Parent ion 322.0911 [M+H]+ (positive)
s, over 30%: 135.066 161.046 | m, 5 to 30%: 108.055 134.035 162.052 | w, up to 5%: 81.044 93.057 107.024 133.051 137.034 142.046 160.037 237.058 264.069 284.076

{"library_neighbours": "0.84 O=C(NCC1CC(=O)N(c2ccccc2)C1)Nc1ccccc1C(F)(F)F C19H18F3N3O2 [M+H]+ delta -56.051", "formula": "C14H10F3N5O", "fragments": "162.052 C7H7F3N+; 161.046 C7H5N4O+; 135.066 C6H7N4+", "name": "3-{[1,2,4]TRIAZOLO[1,5-A]PYRIDIN-8-YL}-1-[3-(TRIFLUOROMETHYL)PHENYL]UREA", "smiles": "O=C(Nc1cccc(C(F)(F)F)c1)Nc1cccn2ncnc12", "instrument": "Orbitrap ID-X", "collision_energy": "60% (normalized)"}
